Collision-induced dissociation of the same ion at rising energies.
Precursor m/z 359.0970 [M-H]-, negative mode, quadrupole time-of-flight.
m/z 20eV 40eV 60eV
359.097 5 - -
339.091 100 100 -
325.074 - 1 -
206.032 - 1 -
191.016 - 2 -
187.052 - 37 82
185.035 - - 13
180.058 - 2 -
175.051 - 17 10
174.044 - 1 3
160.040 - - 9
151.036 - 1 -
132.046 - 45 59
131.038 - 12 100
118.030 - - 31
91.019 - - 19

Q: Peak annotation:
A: 339.091 C19H16ClN2O2-, 187.052 C10H7N2O2-, 175.051 C9H7N2O2-, 132.046 C8H6NO-
Q: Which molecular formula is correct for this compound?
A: C19H18ClFN2O2
Q: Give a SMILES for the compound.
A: O=C(NCC1(c2cccc(Cl)c2)CC1)c1ccc(F)c(NC(C)=O)c1
